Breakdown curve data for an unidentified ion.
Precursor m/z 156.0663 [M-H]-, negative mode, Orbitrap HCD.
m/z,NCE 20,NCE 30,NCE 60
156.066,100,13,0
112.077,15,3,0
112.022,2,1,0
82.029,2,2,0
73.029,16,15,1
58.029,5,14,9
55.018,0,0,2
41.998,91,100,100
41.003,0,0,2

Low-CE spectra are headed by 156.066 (C7H10NO3-); high-CE spectra are headed by 41.998 (CNO-).
Q: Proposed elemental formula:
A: C7H11NO3
Q: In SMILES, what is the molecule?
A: CC(C(=O)O)C1CCC(=O)N1
